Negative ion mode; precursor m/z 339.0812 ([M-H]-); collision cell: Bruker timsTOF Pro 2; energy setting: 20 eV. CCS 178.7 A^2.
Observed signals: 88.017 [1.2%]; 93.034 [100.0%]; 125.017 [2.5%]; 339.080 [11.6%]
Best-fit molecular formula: C18H16N2O3S
Notes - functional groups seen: amide; benzene ring; thiazole
Structure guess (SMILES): O=C(Nc1nccs1)c1ccccc1OCCOc1ccccc1
What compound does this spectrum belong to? 2-(2-phenoxyethoxy)-N-(1,3-thiazol-2-yl)benzamide
